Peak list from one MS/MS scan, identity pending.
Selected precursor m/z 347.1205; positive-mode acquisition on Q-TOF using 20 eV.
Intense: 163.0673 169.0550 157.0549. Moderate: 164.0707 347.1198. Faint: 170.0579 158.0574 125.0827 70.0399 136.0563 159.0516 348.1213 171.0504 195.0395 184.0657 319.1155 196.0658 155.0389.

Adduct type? [M+H]+. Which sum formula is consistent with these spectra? C14H15FN8S. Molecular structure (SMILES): Cc1ccc(F)c(-n2nnnc2CSc2nnc(N)n2C2CC2)c1.
